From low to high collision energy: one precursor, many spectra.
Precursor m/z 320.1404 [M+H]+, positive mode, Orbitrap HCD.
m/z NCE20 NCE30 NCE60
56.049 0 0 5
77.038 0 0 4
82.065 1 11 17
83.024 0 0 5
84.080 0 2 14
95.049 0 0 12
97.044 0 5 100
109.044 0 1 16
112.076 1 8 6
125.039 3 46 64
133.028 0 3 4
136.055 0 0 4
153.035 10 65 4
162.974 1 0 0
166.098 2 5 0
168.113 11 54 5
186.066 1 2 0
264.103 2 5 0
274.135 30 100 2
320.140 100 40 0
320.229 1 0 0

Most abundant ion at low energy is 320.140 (C16H19FN3O3+); at high energy it is 97.044 (C6H6F+).
Fragmentation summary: 274.135 C15H17FN3O+, 168.113 C8H14N3O+, 153.035 C8H6FO2+, 125.039 C7H6FO+, 109.044 C7H6F+, 97.044 C6H6F+, 84.080 C5H10N+, 82.065 C5H8N+. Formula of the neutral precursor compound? C16H18FN3O3. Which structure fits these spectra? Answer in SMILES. c1(C)noc(C2CCN(C(C(=O)O)c3ccccc3F)CC2)n1.
